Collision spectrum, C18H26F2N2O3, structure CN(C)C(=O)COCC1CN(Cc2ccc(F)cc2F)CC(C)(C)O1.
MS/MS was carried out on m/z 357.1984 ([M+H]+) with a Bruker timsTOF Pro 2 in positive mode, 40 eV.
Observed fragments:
127.036   100; 146.082   11; 126.092   11; 104.072   8; 86.061   6; 84.082   6; 182.079   5; 109.090   4
CCS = 181.4
